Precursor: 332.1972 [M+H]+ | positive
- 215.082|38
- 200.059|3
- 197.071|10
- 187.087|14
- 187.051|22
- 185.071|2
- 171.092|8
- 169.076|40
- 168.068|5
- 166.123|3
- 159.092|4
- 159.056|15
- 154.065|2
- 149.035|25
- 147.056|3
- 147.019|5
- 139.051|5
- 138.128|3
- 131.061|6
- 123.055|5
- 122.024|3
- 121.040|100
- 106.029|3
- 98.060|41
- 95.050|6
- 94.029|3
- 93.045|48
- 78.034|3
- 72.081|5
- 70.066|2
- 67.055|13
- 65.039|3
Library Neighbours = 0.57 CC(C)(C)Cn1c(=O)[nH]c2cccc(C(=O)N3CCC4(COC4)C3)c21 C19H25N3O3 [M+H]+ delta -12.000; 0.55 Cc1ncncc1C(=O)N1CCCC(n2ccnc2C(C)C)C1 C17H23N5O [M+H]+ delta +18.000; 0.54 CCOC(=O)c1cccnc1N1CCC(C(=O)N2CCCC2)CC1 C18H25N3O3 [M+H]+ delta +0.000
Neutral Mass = 331.1896
Formula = C18H25N3O3
Rdbe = 8
Groups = ester, amide, pyridine, pyrrolidine
Smiles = CCOC(=O)c1cccnc1NC1CCC(C(=O)N2CCCC2)C1
Instrument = Bruker timsTOF Pro 2
Collision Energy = 60 eV
Ccs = 182.3
